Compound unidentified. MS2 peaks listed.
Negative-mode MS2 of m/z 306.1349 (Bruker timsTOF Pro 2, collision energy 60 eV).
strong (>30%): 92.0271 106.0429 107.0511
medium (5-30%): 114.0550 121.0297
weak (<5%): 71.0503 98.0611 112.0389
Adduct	[M-H]-
Neutral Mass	307.1420
Precursor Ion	C16H20NO5-
Fragments	121.0297 C7H5O2-; 114.0550 C5H8NO2-; 107.0511 C7H7O-; 106.0429 C7H6O-; 92.0271 C6H4O-
Formula	C16H21NO5
Rdbe	7
Groups	carboxylic acid, amide, methoxy, benzene ring, pyrrolidine
Smiles	COc1cccc(COC(C)C(=O)N2CCCC2C(=O)O)c1
